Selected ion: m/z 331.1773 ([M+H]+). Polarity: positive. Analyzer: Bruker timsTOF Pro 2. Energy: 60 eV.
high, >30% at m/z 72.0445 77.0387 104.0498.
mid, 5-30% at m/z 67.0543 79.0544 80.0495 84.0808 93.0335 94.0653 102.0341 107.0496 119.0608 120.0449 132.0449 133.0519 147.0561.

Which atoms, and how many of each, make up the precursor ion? C17H23N4O3+. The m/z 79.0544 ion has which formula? C6H7+. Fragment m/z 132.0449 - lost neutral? C9H17N3O2. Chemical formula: C17H22N4O3. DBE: 9. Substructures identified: urea, benzene ring, piperidine. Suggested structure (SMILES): CN(C)C(=O)N1CCC(c2nc(COc3ccccc3)no2)CC1.
